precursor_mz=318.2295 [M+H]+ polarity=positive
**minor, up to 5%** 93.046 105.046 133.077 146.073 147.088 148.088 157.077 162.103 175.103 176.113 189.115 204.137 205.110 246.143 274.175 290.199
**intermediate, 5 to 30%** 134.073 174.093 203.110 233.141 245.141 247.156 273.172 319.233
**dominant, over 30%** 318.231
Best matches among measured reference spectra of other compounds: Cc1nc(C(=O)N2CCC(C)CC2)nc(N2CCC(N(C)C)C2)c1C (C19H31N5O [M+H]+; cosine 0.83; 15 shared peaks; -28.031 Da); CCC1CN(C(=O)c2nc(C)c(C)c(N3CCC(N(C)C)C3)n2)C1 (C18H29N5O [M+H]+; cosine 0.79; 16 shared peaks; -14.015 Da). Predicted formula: C17H27N5O. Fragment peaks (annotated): 290.199 C15H24N5O+, 273.172 C15H21N4O+, 247.156 C13H19N4O+, 245.141 C13H17N4O+, 233.141 C12H17N4O+, 189.115 C10H13N4+, 146.073 C8H8N3+, 134.073 C7H8N3+. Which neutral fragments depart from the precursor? C2H4 (ethylene) to 290.199; C2H7N (dimethylamine or ethylamine) to 273.172. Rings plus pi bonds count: 7. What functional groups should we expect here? amide, tertiary amine, pyrrolidine, pyrimidine. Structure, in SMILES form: Cc1nc(C(=O)N2CC(C)C2)nc(N2CCC(N(C)C)C2)c1C. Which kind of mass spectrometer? Bruker timsTOF Pro 2. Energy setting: 20/40/60 eV combined. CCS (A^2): 178.0.
